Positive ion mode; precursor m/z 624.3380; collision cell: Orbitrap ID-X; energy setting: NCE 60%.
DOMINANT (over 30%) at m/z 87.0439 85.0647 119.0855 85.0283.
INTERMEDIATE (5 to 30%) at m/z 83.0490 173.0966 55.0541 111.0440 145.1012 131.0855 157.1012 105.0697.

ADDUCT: [M+NH4]+
FORMULA: C32H46O11
CLASS: Lipids and lipid-like molecules > Steroids and steroid derivatives > Steroidal glycosides
GROUPS: ester; lactone; alcohol; methoxy; steroid-type tetracycle
SMILES: C1(O)C(OC2C=C3C(OC(C)=O)CC4(O)C(CCC5(C)C(C6=CC(=O)OC6)CCC54O)C3(C)CC2)OC(C)C(O)C1OC
